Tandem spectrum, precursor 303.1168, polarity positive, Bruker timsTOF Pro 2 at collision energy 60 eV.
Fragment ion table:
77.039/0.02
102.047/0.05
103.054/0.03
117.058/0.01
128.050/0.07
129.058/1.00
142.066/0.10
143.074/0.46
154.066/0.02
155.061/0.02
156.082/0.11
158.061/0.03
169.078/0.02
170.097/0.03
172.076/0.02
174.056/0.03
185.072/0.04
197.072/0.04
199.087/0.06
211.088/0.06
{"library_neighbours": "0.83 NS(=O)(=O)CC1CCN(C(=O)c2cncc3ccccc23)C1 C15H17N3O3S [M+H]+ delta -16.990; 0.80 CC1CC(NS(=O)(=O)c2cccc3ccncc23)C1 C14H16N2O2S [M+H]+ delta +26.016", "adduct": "[M+H]+", "candidate_formulas": "C7H20FN6O2PS (+1.7 ppm), C16H18N2O2S (+2.1 ppm), C8H23ClN6S2 (-6.3 ppm), C11H24FO4PS (-7.2 ppm); 49 CHNOPSFCl formulas within 10 ppm", "formula": "C16H18N2O2S", "fragments": "211.088 C13H11N2O+; 199.087 C12H11N2O+; 185.072 C11H9N2O+; 129.058 C9H7N+; 128.050 C9H6N+", "rdbe": "9", "groups": "amide; benzene ring; pyridine", "smiles": "CC1(C)CN(C(=O)c2ccc3ncccc3c2)CCS1=O"}
